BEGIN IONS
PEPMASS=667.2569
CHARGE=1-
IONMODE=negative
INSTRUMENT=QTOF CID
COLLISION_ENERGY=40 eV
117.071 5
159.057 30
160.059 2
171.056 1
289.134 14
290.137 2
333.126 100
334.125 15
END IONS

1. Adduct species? [2M-H]-
2. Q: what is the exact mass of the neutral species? 334.1317
3. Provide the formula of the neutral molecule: C20H18N2O3
4. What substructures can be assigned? carboxylic acid; amide; nitrile; benzene ring; pyrrolidine
5. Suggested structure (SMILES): N#CCc1cccc(C(=O)N2CC(C(=O)O)C(c3ccccc3)C2)c1
6. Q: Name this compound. rac-(3R,4S)-1-[3-(cyanomethyl)benzoyl]-4-phenylpyrrolidine-3-carboxylic acid
